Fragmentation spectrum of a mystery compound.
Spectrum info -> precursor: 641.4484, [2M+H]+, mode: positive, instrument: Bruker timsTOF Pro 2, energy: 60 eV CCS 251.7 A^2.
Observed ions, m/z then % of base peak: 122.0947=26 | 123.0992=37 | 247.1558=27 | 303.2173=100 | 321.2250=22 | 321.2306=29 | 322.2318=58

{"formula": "C17H28N4O2", "groups": "amide; tertiary amine", "smiles": "CCC(=O)N1CCCN(Cc2noc(C3CCCCC3)n2)CC1"}
